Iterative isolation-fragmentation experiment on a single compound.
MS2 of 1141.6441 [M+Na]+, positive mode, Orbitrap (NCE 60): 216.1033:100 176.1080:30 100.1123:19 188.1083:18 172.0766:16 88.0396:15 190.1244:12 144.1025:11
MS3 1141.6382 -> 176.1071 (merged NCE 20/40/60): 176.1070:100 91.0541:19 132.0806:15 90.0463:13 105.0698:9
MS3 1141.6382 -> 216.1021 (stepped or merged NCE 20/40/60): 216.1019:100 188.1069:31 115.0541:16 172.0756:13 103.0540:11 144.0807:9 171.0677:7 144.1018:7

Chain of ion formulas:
C60H90N6NaO14+ -(C49H76N5NaO13)-> C11H14NO+
1. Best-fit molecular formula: C60H90N6O14
2. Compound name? Emodepside
3. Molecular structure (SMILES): CC(C)CC1C(=O)OC(Cc2ccc(N3CCOCC3)cc2)C(=O)N(C)C(CC(C)C)C(=O)OC(C)C(=O)N(C)C(CC(C)C)C(=O)OC(Cc2ccc(N3CCOCC3)cc2)C(=O)N(C)C(CC(C)C)C(=O)OC(C)C(=O)N1C
